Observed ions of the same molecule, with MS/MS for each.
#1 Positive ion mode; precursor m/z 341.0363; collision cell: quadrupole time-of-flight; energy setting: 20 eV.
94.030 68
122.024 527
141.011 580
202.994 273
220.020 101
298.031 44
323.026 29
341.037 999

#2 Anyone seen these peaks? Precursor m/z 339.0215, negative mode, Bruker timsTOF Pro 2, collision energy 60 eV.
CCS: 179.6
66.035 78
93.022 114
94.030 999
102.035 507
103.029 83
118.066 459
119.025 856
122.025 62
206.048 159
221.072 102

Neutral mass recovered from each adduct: 340.0290 from 341.0363 as [M+H]+, 340.0288 from 339.0215 as [M-H]-.
FORMULA	C14H13ClN2O4S
FRAGMENTS	from the [M-H]- precursor, 119.025 C6H3N2O-, 103.029 C6H3N2-, 102.035 C7H4N-, 94.030 C5H4NO-, 66.035 C4H4N-
SMILES	CS(=O)(=O)c1ccc(CNC(=O)c2ncccc2O)cc1Cl
